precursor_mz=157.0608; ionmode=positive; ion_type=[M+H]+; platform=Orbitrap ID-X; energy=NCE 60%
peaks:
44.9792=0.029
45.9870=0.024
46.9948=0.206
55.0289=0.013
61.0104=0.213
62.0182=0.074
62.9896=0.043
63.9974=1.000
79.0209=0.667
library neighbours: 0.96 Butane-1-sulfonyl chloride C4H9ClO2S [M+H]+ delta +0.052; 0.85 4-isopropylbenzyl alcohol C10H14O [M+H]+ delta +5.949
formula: C6H8N2O3
precursor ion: C6H9N2O3+
